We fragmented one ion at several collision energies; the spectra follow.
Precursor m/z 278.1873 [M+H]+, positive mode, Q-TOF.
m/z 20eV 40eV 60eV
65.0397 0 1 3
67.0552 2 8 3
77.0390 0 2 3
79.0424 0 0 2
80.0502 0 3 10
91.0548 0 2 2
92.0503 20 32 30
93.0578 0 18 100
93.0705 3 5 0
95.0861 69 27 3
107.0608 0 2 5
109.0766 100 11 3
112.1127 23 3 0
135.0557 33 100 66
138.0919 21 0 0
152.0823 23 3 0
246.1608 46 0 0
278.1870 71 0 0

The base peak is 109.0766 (C6H9N2+) when the collision energy is low and 93.0578 (C6H7N+) when it is high.
Annotate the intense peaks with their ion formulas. 246.1608 C14H20N3O+, 152.0823 C7H10N3O+, 138.0919 C8H12NO+, 135.0557 C7H7N2O+, 112.1127 C7H14N+, 109.0766 C6H9N2+, 95.0861 C7H11+, 93.0578 C6H7N+
Write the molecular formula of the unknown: C15H23N3O2
Molecular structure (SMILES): COCCC1(CNC(=O)NCc2cccnc2)CCC1
